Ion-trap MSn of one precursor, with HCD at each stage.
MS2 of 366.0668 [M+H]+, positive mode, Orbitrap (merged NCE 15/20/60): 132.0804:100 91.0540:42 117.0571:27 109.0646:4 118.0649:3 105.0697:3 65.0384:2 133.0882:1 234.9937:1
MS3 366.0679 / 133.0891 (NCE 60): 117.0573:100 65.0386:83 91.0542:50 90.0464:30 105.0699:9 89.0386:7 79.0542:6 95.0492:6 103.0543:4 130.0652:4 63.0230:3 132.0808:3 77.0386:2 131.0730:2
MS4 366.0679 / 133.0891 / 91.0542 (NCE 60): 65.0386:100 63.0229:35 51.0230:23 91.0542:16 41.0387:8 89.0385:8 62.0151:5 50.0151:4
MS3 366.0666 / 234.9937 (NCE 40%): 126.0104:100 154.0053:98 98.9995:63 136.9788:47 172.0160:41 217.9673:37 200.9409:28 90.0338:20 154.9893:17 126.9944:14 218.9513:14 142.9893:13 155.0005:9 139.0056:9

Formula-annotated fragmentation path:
C16H17ClN3O3S+, minus C7H6ClN2O3S gives C9H11N+, minus C2H4N gives C7H7+
C16H17ClN3O3S+, minus C9H9N gives C7H8ClN2O3S+
{"formula": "C16H16ClN3O3S", "class": "Benzenesulfonamides", "smiles": "CC1Cc2ccccc2N1NC(=O)c1ccc(Cl)c(S(N)(=O)=O)c1", "name": "Indapamide"}
